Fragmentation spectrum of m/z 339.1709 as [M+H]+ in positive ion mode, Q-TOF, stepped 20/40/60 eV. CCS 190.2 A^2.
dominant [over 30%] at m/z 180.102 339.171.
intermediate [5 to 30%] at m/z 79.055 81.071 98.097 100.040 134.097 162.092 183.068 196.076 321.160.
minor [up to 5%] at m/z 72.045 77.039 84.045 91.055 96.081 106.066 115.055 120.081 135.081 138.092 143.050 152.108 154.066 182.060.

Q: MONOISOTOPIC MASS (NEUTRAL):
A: 338.1630
Q: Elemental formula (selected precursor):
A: C20H23N2O3+
Q: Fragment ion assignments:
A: 321.160 C20H21N2O2+; 196.076 C13H10NO+; 180.102 C10H14NO2+; 134.097 C9H12N+; 98.097 C6H12N+
Q: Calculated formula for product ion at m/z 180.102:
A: C10H14NO2+
Q: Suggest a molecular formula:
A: C20H22N2O3
Q: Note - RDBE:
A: 11
Q: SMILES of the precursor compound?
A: CC(C)(C)c1cnc(CCC(=O)Nc2cccc3ccc(O)cc23)o1
